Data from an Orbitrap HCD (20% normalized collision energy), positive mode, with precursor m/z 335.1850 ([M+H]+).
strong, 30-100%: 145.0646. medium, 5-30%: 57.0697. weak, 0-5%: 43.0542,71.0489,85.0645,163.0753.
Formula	C19H26O5
Class	Benzenoids / Phenol esters
Smiles	CCC(C)C(=O)Oc1cc(C)ccc1C1(COC(=O)C(C)C)CO1
